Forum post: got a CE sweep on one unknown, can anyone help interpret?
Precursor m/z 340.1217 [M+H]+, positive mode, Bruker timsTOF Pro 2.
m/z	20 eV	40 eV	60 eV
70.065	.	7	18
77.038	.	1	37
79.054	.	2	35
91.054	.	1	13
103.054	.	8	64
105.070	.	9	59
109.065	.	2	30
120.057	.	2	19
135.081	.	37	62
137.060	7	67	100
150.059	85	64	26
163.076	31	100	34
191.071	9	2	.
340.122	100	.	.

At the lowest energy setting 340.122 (C16H22NO5S+) is the base peak; at the highest, 137.060 (C8H9O2+) is.
1. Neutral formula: C16H21NO5S
2. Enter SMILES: COc1ccc2c(c1)OCC(C(=O)N1CCC(S(C)(=O)=O)C1)C2
